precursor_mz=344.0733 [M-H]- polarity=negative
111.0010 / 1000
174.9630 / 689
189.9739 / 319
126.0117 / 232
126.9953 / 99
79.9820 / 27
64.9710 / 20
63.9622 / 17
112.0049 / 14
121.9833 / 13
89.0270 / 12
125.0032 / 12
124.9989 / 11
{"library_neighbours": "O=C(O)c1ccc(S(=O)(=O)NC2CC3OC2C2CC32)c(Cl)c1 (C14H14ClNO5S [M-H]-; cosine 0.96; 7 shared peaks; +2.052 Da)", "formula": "C15H20ClNO4S", "fragments": "189.9739 C6H5ClNO2S-; 174.9630 C6H4ClO2S-; 111.0010 C6H4Cl-", "smiles": "C(=O)(O)CCCC1CCCCN1S(=O)(=O)c1ccc(Cl)cc1", "name": "4-[1-(4-chlorobenzenesulfonyl)piperidin-2-yl]butanoic acid", "instrument": "Bruker timsTOF Pro 2", "collision_energy": "60 eV", "ccs": "177.1"}
